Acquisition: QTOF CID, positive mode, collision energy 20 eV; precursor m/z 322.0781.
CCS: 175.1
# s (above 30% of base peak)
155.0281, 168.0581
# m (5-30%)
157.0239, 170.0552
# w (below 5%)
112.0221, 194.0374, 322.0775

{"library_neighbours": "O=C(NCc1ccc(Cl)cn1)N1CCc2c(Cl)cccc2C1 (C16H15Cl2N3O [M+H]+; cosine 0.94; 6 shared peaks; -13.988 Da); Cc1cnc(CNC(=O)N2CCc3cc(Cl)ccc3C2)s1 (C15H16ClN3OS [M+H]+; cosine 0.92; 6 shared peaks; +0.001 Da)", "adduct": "[M+H]+", "candidate_formulas": "C15H16ClN3OS (+1.8 ppm), C7H11F4N5O5 (+3.7 ppm), C17H17Cl2NO (+6.6 ppm); 72 CHNOPSFCl formulas within 10 ppm", "formula": "C15H16ClN3OS", "fragments": "168.0581 C9H11ClN+, 155.0281 C6H7N2OS+, 112.0221 C5H6NS+", "smiles": "O=C(NCCc1nccs1)N1CCc2c(Cl)cccc2C1"}
